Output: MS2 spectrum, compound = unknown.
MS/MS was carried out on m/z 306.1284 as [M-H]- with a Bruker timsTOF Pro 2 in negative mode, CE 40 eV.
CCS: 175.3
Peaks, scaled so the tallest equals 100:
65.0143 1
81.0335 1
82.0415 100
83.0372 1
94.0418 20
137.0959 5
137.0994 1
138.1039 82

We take [M-H]-, so the intact neutral weighs 306.1284 + 1.0073 = 307.1357 Da.
Elemental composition C15H21N3O2S (+0.7 ppm, RDBE 7), picked from 31 formulas within 10 ppm.
Explaining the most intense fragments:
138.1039 C7H12N3-, loss of C8H8O2S
94.0418 C4H4N3-, loss of C11H16O2S
82.0415 C3H4N3-, loss of C12H16O2S
Which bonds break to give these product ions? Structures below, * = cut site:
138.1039 *Nc1ccnn1CC(C)C
94.0418 *Cn1nccc1N*
82.0415 *Nc1ccnn1*
Hit: N-[1-(2-methylpropyl)-1H-pyrazol-5-yl]-2-phenylethane-1-sulfonamide, C15H21N3O2S, CC(C)Cn1nccc1NS(=O)(=O)CCc1ccccc1
